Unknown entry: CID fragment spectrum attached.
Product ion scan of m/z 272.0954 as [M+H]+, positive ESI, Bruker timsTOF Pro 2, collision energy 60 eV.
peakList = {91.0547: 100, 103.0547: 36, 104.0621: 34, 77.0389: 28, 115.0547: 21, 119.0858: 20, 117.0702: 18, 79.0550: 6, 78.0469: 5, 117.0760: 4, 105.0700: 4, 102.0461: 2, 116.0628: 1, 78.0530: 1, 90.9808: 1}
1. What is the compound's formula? C12H17NO4S
2. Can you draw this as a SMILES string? Cc1cc(C)c(S(=O)(=O)NCCC(=O)O)c(C)c1
